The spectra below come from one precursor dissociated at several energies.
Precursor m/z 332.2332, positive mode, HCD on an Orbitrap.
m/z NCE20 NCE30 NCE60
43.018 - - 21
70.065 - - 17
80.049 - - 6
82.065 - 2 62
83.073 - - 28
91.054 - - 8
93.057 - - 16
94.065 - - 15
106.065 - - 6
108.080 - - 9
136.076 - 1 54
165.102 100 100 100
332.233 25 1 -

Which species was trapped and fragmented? [M+H]+
Deduce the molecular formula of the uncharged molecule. C19H29N3O2
SMILES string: C1CCC2CCCN(C(=O)CN3CCCC3c3cc(C)on3)C2C1
